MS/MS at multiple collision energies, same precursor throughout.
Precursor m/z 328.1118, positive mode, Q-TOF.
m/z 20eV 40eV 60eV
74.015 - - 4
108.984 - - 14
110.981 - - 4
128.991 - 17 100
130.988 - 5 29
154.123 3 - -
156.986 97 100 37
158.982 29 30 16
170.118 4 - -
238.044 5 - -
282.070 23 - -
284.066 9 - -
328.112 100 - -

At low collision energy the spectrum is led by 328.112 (C16H20ClFNO3+); at high energy, 128.991 (C6H3ClF+) takes over.
Ionized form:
[M+H]+
Fragment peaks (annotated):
282.070 C14H14ClFNO2+, 156.986 C7H3ClFO+, 128.991 C6H3ClF+, 108.984 C6H2Cl+
Chemical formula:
C16H19ClFNO3
Annotated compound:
ethyl 2-[1-(3-chloro-4-fluorobenzoyl)piperidin-4-yl]acetate
Putative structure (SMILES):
CCOC(=O)CC1CCN(C(=O)c2ccc(F)c(Cl)c2)CC1
